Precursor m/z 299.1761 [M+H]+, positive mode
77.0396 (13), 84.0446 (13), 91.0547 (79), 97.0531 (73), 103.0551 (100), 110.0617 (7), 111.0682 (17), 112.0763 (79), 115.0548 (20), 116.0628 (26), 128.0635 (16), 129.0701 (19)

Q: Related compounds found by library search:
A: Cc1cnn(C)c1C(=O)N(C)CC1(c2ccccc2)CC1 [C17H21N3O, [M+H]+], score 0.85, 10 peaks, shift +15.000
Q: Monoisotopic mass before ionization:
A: 298.1681
Q: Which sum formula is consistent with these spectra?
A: C18H22N2O2
Q: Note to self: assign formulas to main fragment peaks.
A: 129.0701 C10H9+; 116.0628 C9H8+; 115.0548 C9H7+; 112.0763 C6H10NO+; 111.0682 C6H9NO+; 103.0551 C8H7+; 97.0531 C5H7NO+; 91.0547 C7H7+
Q: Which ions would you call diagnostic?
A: 77.0396 = phenyl
Q: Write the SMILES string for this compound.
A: CCc1nc(C)c(C(=O)N(C)CC2(c3ccccc3)CC2)o1
Q: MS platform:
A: Bruker timsTOF Pro 2
Q: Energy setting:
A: 60 eV
Q: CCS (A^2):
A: 167.8
